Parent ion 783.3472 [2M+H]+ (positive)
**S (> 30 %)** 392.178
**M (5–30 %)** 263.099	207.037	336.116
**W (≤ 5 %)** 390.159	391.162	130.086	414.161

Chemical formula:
C20H23F2N3O3
Key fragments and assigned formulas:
392.178 C20H24F2N3O3+, 336.116 C16H16F2N3O3+, 263.099 C14H13F2N2O+
Give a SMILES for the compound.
CC(C)(C)n1cc(C(=O)N2CCC(C(=O)O)CC2)c(-c2ccc(F)cc2F)n1
Which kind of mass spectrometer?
Bruker timsTOF Pro 2
Energy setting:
stepped 20/40/60 eV
CCS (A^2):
272.5
